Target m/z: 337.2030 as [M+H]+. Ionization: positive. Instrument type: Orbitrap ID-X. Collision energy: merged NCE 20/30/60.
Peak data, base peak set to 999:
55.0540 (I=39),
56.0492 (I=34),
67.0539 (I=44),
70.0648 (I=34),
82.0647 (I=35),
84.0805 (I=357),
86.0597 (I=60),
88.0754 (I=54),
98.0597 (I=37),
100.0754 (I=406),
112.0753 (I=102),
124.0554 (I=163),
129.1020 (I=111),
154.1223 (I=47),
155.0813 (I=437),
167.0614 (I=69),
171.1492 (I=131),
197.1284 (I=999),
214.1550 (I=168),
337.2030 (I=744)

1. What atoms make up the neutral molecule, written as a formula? C17H25FN4O2
2. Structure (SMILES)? CC(NC(=O)N1CC(C)C(N2CCOCC2)C1)c1cncc(F)c1
